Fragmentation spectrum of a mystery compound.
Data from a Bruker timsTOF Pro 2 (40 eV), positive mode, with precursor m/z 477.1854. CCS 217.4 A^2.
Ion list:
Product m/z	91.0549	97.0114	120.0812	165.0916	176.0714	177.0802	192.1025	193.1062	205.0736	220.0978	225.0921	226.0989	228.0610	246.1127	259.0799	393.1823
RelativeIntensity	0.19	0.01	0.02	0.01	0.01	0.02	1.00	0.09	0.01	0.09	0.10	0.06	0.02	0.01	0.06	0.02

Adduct [M+H]+ -> M = 477.1854 - 1.0073 = 476.1781 Da
Entry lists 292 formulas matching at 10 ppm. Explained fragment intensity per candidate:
C24H29FN2O5S 0.0 ppm, 100%
C16H25FN8O8 +0.4 ppm, 100%
C22H23F3N6O3 -0.5 ppm, 100%
C20H28N8O2S2 +1.0 ppm, 100%
C27H28N2O4S +2.4 ppm, 100%
Product-ion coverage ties C27H28N2O4S with C16H25FN8O8; formula assigned as C27H28N2O4S (+2.4 ppm, RDBE 15).
Annotated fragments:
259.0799 C15H15O2S+, loss of C12H14N2O2
220.0978 C12H14NO3+, loss of C15H15NOS
192.1025 C11H14NO2+, loss of C16H15NO2S
91.0549 C7H7+, loss of C20H22N2O4S; benzyl/tropylium
Product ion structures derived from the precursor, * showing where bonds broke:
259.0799 *CCc1cc(OC)c(OC)cc1C(*)c1cccs1
220.0978 *C(=O)N1CCc2cc(OC)c(OC)cc2C1*
192.1025 *C1c2cc(OC)c(OC)cc2CCN1*
91.0549 *Cc1ccccc1
Assigned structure c1csc(C2c3cc(OC)c(OC)cc3CCN2C(=O)C2CC(=O)N(Cc3ccccc3)C2)c1; molecular formula C27H28N2O4S.
